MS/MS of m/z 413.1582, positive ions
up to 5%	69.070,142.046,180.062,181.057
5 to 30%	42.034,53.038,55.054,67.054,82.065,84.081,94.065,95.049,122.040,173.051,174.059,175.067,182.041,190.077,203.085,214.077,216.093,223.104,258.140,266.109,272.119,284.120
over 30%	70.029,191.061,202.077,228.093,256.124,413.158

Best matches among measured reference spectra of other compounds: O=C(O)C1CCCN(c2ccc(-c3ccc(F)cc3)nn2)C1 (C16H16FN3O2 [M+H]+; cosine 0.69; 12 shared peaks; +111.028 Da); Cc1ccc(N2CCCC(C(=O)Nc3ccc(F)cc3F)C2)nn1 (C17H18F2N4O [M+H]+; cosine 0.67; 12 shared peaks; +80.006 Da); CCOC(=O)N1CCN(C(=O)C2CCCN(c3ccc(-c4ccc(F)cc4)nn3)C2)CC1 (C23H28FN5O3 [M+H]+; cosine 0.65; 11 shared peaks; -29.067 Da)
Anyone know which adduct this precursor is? [M+H]+
Anyone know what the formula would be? C22H19F3N4O
Top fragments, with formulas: 256.124 C15H15FN3+, 228.093 C13H11FN3+, 70.029 C3H4NO+
How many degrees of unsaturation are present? 14
Functional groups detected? amide; benzene ring; piperidine; pyrimidine; aryl fluoride
2D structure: O=C(Nc1cc(F)cc(F)c1)C1CCCN(c2ccnc(-c3ccc(F)cc3)n2)C1
Which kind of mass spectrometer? Orbitrap ID-X
CE: NCE 60%
